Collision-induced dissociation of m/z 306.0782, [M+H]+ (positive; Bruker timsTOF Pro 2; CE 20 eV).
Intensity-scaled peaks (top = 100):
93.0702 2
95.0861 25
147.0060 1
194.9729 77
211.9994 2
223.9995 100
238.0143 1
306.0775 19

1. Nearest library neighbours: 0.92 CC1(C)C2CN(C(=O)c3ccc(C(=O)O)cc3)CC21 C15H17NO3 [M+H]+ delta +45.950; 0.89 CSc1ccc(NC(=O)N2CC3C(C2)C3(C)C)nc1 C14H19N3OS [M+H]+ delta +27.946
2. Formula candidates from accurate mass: C13H14F3NO2S (+3.9 ppm), C7H15Cl2F2N7 (-8.1 ppm), C16H11N5S (-8.5 ppm); 54 CHNOPSFCl formulas within 10 ppm
3. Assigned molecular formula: C13H14F3NO2S
4. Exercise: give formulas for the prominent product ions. 223.9995 C7H5F3NO2S+, 194.9729 C6H2F3O2S+, 95.0861 C7H11+
5. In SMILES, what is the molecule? O=S(=O)(c1ccc(F)c(F)c1F)N1CC2(CCCC2)C1
